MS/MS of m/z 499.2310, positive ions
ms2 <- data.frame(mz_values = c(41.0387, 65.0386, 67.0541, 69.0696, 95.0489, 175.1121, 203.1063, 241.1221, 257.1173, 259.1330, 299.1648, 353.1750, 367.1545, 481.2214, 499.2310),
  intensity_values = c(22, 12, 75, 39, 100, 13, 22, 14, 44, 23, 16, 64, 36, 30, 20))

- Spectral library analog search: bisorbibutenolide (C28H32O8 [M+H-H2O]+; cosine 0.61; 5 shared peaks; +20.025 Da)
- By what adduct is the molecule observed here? [M+H]+
- what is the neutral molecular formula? C28H34O8
- Main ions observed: 353.1750 C22H25O4+; 95.0489 C6H7O+; 67.0541 C5H7+
- What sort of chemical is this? Organoheterocyclic compounds > Dihydrofurans
- Resolved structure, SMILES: C(C=CC)=CC(O)=C1C(=O)C2(C)C(=O)C(C)(O)C1C(C1(C)OC(=O)C(C)=C1O)C2C(=O)CCC=CC
- Exam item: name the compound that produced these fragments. Dihydrotrichotetronine
- MS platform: Orbitrap ID-X, MSn scans merged into one pseudo-MS2
- Collision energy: stepped or merged NCE 20/30/40/60
